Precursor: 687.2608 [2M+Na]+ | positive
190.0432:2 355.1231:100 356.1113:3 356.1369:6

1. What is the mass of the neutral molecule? 332.1348
2. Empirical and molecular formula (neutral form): C15H19F3N2O3
3. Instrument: Bruker timsTOF Pro 2
4. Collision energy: 60 eV
5. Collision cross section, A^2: 245.9
